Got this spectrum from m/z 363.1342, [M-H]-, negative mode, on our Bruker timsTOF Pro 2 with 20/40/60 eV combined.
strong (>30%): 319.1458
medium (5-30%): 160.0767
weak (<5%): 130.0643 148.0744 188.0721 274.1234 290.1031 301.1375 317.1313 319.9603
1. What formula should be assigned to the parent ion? C21H19N2O4-
2. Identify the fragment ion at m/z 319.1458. C20H19N2O2-
3. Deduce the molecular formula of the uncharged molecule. C21H20N2O4
4. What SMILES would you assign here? O=C1CCCc2cc(C(=O)N3CCc4ccccc4C3C(=O)O)ccc2N1
5. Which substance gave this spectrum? 2-(2-oxo-2,3,4,5-tetrahydro-1H-1-benzazepine-7-carbonyl)-1,2,3,4-tetrahydroisoquinoline-1-carboxylic acid
